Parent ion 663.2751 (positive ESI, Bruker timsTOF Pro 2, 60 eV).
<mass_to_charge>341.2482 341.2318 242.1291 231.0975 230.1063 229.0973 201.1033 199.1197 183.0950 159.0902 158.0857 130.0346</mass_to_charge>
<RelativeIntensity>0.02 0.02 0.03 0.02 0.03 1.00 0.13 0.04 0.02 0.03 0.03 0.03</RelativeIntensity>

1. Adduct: [2M+H]+
2. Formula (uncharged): C17H21N3O2S
3. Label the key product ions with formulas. 229.0973 C13H13N2O2+, 201.1033 C12H13N2O+, 159.0902 C10H11N2+
4. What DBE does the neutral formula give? 9
5. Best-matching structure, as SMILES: Cc1cc(CNc2cccc(C(=O)N3CCSCC3)c2C)no1
